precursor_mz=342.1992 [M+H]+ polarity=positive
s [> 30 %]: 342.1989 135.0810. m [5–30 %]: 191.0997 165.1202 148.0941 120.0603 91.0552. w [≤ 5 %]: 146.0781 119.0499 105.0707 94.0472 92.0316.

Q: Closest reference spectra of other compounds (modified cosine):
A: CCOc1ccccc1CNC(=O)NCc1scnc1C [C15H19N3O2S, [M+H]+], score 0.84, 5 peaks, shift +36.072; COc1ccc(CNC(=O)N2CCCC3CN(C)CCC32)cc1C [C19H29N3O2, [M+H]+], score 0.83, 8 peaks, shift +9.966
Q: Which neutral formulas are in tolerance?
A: C12H31N5O2S2 (0.0 ppm), C19H29ClFNO (-0.7 ppm), C17H25F2N3O2 (+1.3 ppm), C22H28ClN (+2.6 ppm), C12H26ClF2N7 (+3.8 ppm); 31 CHNOPSFCl formulas within 10 ppm
Q: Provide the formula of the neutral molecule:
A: C17H25F2N3O2
Q: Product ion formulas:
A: 191.0997 C8H13F2N2O+; 165.1202 C7H15F2N2+; 148.0941 C7H12F2N+; 135.0810 C9H11O+; 120.0603 C5H8F2N+
Q: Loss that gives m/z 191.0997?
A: C9H13NO
Q: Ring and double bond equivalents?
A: 6
Q: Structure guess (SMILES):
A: COc1ccc(CNC(=O)NC2CCN(CC(F)F)CC2)cc1C
Q: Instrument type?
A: Bruker timsTOF Pro 2
Q: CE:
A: stepped 20/40/60 eV
Q: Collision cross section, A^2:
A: 182.4
